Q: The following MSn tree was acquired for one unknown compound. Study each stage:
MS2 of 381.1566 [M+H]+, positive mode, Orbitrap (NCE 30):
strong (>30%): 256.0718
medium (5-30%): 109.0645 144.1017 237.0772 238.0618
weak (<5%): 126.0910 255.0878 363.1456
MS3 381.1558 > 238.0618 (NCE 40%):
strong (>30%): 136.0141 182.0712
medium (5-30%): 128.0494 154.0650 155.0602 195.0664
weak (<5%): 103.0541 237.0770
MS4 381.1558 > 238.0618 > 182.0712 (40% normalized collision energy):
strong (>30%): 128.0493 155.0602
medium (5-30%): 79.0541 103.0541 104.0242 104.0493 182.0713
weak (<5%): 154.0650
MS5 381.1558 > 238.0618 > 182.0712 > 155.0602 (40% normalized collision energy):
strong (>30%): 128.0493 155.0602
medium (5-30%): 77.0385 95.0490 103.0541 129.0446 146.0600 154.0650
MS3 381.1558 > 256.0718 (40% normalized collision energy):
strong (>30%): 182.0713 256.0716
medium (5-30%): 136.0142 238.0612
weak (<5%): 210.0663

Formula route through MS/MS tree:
C20H21N4O4+ -(C7H13NO2)-> C13H8N3O2+ -(C2O2)-> C11H8N3+ -(CHN)-> C10H7N2+
1. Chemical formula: C20H20N4O4
2. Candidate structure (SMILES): O=C(NC1CCCCC1C(=O)O)c1c[nH]n2c(=O)cc(-c3ccccc3)nc12
